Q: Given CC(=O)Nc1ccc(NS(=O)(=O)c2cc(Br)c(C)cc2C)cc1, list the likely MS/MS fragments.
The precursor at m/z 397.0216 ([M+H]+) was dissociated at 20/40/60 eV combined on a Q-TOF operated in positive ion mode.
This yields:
# intense, > 30 %
107.0613 [C6H7N2+] / 149.0717 [C8H9N2O+]
# moderate, 5–30 %
80.0496 / 397.0218 [C16H18BrN2O3S+]
# faint, ≤ 5 %
150.0793 [C8H10N2O+]
Ion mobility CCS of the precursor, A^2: 187.5
